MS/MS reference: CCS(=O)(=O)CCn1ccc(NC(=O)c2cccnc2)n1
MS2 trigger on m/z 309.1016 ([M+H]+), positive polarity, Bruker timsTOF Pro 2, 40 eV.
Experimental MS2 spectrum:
MAJOR, > 30 %: 106.0294 [C6H4NO+],170.0591,171.0645,187.0624 [C9H7N4O+],197.0831 [C11H9N4+],198.0903,291.0922 [C13H15N4O2S+]. MODERATE, 5–30 %: 78.0345 [C5H4N+].
Ion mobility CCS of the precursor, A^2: 162.7
